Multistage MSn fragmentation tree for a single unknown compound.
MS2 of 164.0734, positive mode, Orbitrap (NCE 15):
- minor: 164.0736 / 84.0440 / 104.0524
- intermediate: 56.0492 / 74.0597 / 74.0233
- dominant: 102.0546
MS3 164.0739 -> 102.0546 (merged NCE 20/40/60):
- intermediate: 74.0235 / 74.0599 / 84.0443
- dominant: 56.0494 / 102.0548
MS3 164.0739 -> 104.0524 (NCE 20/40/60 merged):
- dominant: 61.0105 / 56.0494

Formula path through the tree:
C6H14NO2S+ -(C2H6S)-> C4H8NO2+
C6H14NO2S+ -(C2H4O2)-> C4H10NS+
Determine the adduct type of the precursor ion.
[M]+
Anyone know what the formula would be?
C6H14NO2S+
Is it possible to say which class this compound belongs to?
Carboxylic acids and derivatives / Amino acids, peptides, and analogues
Assign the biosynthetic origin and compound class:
Amino acids and Peptides > Small peptides
Inferred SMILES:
C[S+](C)CCC(N)C(=O)O
Putative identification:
S-Methyl-L-methionine
List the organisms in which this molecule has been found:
Arabidopsis thaliana
